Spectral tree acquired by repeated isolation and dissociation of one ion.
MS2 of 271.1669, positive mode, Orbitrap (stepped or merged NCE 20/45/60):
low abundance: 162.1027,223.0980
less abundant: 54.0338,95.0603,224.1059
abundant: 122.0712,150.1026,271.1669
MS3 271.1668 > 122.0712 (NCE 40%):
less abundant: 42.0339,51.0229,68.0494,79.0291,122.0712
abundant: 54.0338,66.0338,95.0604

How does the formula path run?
C14H19N6+ -(C8H11N3)-> C6H8N3+
{"adduct": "[M+H]+", "formula": "C14H18N6", "smiles": "Cn1nc(N)c2c1CN(c1ncnc3c1CCCC3)C2"}
